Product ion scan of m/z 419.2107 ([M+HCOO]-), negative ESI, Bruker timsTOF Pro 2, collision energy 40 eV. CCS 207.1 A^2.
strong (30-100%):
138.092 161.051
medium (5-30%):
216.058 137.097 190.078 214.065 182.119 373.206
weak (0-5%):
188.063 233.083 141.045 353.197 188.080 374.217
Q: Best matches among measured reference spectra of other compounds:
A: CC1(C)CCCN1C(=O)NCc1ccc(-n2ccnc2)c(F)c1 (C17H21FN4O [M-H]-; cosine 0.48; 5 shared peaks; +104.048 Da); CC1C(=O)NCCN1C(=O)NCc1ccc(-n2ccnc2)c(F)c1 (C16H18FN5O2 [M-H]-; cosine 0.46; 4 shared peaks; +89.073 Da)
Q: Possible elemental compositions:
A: C21H31N2O2P (+0.5 ppm), C20H27FN4O2 (+1.9 ppm), C15H28ClFN8 (+4.1 ppm), C20H32F2O2S (+9.1 ppm); 53 CHNOPSFCl formulas within 10 ppm
Q: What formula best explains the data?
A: C20H27FN4O2
Q: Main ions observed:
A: 216.058 C11H7FN3O-; 190.078 C10H9FN3-; 161.051 C9H6FN2-; 138.092 C8H12NO-; 137.097 C9H13O-
Q: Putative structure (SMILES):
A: O=C(NCc1ccc(-n2ccnc2)c(F)c1)NC(CCO)C1CCCCC1
